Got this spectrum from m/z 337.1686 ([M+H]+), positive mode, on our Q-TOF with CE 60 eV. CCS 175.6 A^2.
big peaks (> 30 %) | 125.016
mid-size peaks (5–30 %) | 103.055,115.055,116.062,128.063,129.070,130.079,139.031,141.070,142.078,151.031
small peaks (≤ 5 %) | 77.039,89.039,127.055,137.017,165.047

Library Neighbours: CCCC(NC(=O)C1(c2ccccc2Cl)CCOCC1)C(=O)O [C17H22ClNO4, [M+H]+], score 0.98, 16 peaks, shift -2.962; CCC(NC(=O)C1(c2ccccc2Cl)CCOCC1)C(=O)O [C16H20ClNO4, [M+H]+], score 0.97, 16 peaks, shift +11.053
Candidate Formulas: C18H25ClN2O2 (+2.6 ppm), C13H23ClF2N6 (-8.2 ppm), C11H24N6O4S (+10.0 ppm); 45 CHNOPSFCl formulas within 10 ppm
Formula: C18H25ClN2O2
Precursor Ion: C18H26ClN2O2+
Fragments: 130.079 C10H10+, 129.070 C10H9+, 125.016 C7H6Cl+
Diagnostic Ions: 125.016 = chlorobenzyl
Smiles: CC1(C)CN(C(=O)C2(c3ccccc3Cl)CCOCC2)CCN1
